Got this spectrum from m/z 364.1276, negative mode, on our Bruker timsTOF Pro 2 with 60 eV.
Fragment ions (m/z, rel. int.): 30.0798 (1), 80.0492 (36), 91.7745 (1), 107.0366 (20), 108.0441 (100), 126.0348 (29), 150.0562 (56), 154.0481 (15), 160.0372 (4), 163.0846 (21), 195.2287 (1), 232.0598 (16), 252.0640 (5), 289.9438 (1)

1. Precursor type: [M-H]-
2. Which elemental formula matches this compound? C18H18F3N3O2
3. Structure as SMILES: Cc1cc(C(=O)N2CCN(c3ccc(C(F)(F)F)cc3)CC2)cc(O)n1
